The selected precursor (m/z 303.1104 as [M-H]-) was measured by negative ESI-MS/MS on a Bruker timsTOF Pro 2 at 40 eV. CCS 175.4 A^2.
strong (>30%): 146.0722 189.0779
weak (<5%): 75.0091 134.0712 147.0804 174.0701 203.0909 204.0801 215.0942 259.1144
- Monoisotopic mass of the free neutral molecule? 304.1172
- Determine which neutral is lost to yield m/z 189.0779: C5H6O3
- Formula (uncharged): C14H16N4O4
- IHD? 9
- Enter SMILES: Cc1nn(C)c2ncc(C(=O)NC3CCOC3C(=O)O)cc12
